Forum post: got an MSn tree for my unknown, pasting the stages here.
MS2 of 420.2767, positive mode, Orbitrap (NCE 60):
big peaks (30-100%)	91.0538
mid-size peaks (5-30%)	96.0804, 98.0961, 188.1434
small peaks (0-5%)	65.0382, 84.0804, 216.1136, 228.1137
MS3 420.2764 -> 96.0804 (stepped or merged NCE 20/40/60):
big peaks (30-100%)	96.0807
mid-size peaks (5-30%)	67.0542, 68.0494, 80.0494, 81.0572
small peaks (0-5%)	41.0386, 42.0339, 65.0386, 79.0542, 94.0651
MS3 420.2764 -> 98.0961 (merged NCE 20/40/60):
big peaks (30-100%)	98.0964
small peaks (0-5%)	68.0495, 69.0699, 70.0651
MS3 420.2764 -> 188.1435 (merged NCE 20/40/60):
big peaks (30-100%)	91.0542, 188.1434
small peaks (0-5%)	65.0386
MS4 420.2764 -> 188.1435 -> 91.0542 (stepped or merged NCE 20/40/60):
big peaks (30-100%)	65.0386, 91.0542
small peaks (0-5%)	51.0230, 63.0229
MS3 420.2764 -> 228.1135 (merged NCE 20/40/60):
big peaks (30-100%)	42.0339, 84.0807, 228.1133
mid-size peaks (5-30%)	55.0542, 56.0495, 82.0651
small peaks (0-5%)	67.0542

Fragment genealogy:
C25H34N5O+ -(C19H24N4O)-> C6H10N+
C25H34N5O+ -(C19H22N4O)-> C6H12N+
C25H34N5O+ -(C12H16N4O)-> C13H18N+ -(C6H11N)-> C7H7+
C25H34N5O+ -(C12H20N2)-> C13H14N3O+
1. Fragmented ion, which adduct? [M+H]+
2. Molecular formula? C25H33N5O
3. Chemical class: Piperidines / Benzylpiperidines
4. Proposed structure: CC1CN(CC2CCN(Cc3ccccc3)CC2)C(=O)N(c2cccc(C(=N)N)c2)C1
